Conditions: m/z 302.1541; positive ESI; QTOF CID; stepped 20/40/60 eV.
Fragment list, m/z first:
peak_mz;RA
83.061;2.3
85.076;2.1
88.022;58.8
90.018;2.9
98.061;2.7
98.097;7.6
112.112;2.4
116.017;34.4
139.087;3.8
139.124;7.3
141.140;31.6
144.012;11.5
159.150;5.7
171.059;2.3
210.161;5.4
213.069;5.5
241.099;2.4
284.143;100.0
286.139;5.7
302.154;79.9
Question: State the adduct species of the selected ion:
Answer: [M+H]+
Question: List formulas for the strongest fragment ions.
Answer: 284.143 C13H22N3O2S+; 159.150 C8H19N2O+; 144.012 C5H6NO2S+; 141.140 C8H17N2+; 139.124 C8H15N2+; 116.017 C4H6NOS+; 98.097 C6H12N+; 88.022 C3H6NS+
Question: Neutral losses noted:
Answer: H2O (water) to 284.143
Question: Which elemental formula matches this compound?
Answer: C13H23N3O3S
Question: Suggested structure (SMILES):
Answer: CC(C)(O)CN1CCN(C(=O)CN2CSCC2=O)CC1
